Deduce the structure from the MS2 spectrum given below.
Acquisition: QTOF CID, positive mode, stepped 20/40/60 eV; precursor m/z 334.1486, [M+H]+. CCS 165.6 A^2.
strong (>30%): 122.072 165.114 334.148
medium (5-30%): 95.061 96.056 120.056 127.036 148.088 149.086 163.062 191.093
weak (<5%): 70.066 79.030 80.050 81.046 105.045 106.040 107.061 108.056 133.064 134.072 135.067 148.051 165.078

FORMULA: C16H17F2N5O
SMILES: O=C(NCc1cc(F)ccc1F)N1CCN(c2cccnn2)CC1
